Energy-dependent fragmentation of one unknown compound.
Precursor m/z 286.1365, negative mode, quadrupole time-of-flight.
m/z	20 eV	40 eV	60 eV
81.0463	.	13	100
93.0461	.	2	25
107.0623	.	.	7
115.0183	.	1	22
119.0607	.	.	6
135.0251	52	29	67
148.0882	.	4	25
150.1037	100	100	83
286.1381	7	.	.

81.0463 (C4H5N2-) becomes the base peak at high energy, while 150.1037 (C8H12N3-) holds that role at low energy.
1. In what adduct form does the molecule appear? [M-H]-
2. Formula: C16H18FN3O
3. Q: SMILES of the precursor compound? O=C(Cc1cccc(F)c1)N1CCCC(c2ccn[nH]2)C1
